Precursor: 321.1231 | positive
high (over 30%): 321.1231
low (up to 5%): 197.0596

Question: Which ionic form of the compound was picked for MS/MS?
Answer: [M+H]+
Question: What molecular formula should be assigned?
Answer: C19H16N2O3
Question: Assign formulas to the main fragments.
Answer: 197.0596 C13H9O2+
Question: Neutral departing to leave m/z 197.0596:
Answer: C6H8N2O
Question: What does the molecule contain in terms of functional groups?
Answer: amide; methoxy; benzene ring; pyridine
Question: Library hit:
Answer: N-(6-methoxypyridin-3-yl)-2-phenoxybenzamide
Question: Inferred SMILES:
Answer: COc1ccc(NC(=O)c2ccccc2Oc2ccccc2)cn1
Question: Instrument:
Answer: Orbitrap ID-X
Question: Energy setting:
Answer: NCE 20
